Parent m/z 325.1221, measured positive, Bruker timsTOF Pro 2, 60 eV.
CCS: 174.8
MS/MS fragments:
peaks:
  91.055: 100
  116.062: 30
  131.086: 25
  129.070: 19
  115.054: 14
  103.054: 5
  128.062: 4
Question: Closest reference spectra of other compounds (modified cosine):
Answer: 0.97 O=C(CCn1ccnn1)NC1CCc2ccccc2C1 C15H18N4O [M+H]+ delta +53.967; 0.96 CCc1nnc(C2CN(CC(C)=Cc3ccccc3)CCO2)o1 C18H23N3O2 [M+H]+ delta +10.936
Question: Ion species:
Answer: [M+H]+
Question: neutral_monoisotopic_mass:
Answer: 324.1144
Question: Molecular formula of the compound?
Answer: C15H20N2O4S
Question: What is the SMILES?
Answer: C1CCCc2cc(S(=O)(=O)N3CCOCC3C(N)=O)ccc21
